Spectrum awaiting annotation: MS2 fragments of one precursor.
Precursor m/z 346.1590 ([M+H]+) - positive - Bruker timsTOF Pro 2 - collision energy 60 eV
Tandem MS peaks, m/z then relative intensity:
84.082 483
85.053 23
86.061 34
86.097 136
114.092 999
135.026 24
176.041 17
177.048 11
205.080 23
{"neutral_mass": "345.1511", "fragments": "114.092 C6H12NO+, 86.097 C5H12N+, 86.061 C4H8NO+, 84.082 C5H10N+", "formula": "C18H23N3O2S", "groups": "amide, tertiary amine, benzene ring, morpholine, thiazole", "smiles": "CCc1ccc(-c2csc(NC(=O)C3COCCN3CC)n2)cc1"}
